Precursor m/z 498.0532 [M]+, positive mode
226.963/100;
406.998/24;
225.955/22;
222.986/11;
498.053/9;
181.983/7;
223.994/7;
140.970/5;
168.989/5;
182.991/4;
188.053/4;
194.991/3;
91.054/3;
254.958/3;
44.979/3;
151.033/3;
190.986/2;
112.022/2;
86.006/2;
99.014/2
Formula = C24H21ClN3OS3+
Fragments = 406.998 C17H14ClN3OS3+; 91.054 C7H7+
Smiles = CCn1c(=Cc2scc[n+]2Cc2ccccc2)sc(=C2Sc3cc(Cl)ccc3N2C)c1=O
Instrument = Orbitrap ID-X, MSn scans merged into one pseudo-MS2
Collision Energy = merged NCE 20/30/40/60
